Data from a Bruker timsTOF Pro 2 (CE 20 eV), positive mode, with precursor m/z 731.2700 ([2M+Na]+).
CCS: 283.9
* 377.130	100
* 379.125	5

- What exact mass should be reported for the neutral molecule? 354.1402
- Identify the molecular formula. C20H22N2O2S
